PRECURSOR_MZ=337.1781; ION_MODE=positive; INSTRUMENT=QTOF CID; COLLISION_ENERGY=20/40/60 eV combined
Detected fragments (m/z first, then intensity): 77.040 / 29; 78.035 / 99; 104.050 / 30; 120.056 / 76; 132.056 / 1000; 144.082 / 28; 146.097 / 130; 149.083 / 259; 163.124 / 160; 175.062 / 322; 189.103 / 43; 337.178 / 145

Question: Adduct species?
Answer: [M+H]+
Question: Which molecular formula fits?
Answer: C18H20N6O
Question: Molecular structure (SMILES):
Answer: O=C(NCc1nnc2ccccn12)NC1CCN(c2ccccc2)C1
